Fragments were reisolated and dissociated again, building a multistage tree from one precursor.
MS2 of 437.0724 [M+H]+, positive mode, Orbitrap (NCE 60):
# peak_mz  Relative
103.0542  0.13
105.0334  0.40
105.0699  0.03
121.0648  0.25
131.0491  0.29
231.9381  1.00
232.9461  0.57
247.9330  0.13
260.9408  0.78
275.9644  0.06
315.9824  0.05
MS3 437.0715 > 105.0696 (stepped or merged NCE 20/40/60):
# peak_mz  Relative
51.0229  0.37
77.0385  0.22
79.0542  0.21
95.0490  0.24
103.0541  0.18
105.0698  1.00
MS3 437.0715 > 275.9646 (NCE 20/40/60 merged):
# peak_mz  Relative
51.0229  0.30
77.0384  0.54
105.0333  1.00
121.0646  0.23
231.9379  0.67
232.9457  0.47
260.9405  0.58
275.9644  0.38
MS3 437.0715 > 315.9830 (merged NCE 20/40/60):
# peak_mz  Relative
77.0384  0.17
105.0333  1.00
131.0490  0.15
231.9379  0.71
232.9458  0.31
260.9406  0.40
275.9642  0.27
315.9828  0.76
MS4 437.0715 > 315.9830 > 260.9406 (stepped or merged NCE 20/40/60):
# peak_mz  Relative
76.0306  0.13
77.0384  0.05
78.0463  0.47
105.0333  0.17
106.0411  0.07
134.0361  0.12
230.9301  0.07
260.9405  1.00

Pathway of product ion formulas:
C19H22IN2O2+ -(C11H13IN2O2)-> C8H9+
C19H22IN2O2+ -(C10H13N2)-> C9H9IO2+
C19H22IN2O2+ -(C8H11N)-> C11H11INO2+ -(C3H5N)-> C8H6IO2+
Formula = C19H21IN2O2
Smiles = CCOc1cc(CNCCc2ccccc2)cc(I)c1OCC#N
